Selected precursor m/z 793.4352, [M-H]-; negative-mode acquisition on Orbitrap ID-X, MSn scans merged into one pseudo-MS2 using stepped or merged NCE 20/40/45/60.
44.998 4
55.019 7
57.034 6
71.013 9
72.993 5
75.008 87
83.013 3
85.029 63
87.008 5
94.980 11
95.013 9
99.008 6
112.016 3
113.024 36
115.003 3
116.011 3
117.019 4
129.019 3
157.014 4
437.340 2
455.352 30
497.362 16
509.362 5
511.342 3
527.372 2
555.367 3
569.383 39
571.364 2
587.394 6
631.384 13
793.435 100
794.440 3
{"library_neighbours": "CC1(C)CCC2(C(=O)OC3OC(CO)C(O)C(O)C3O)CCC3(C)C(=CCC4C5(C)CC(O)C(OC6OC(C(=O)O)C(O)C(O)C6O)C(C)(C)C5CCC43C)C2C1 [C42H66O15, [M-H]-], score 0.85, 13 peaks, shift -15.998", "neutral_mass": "794.4453", "formula": "C42H66O14", "precursor_ion": "C42H65O14-", "fragments": "569.383 C35H53O6-, 85.029 C4H5O2-, 75.008 C2H3O3-", "smiles": "CC1(C)CCC2(C(=O)OC3OC(CO)C(O)C(O)C3O)CCC3(C)C(=CCC4C5(C)CCC(OC6OC(C(=O)O)C(O)C(O)C6O)C(C)(C)C5CCC43C)C2C1", "name": "Wedelin", "reported_from": "Panax japonicus, Chenopodium quinoa, Panax stipuleanatus, Panax ginseng and others"}
